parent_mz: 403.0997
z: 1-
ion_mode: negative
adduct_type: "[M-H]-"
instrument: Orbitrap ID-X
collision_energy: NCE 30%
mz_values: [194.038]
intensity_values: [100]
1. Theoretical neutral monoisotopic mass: 404.1074
2. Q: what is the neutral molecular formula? C19H21ClN4O2S
3. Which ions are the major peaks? 194.038 C10H9ClNO-
4. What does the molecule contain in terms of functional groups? amide; thioether; benzene ring; aryl chloride
5. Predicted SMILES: C(CCC(=O)NCc1ccccc1Cl)Sc1ccc(NC(=O)C2CC2)nn1
